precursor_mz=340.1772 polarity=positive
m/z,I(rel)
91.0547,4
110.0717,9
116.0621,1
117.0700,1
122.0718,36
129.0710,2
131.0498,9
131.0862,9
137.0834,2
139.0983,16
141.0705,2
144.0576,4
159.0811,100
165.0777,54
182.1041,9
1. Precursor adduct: [M+H]+
2. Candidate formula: C18H21N5O2
3. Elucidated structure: Cc1c(C(C)NC(=O)NCc2nnc3n2CCC3)oc2ccccc12
4. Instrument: Bruker timsTOF Pro 2
5. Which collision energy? 40 eV
6. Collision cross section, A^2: 176.6
